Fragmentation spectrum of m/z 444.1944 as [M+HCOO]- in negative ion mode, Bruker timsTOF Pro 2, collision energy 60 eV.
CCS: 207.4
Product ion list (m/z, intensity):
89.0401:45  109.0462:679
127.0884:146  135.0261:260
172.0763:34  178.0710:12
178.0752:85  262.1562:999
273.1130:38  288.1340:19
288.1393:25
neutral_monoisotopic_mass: 399.1958. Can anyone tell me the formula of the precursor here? C23H27FN3O5-. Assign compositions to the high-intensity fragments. 262.1562 C14H20N3O2-, 135.0261 C8H4FO-, 109.0462 C7H6F-. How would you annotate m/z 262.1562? C14H20N3O2-. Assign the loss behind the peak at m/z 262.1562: C9H7FO3. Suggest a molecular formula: C22H26FN3O3. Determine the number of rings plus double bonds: 11. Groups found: amide; methoxy; aniline nitrogen; benzene ring; piperidine; aryl fluoride. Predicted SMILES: COc1ccccc1N1CCC(NC(=O)CNC(=O)Cc2cccc(F)c2)CC1.
